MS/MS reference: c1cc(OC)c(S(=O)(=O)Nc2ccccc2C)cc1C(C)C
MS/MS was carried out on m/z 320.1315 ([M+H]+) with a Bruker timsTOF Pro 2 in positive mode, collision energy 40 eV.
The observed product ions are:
122.061:38
119.086:79 C9H11+
107.074:1000 C7H9N+
106.066:426 C7H8N+
91.055:186 C7H7+
79.055:55 C6H7+
77.039:51 C6H5+
CCS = 173.5
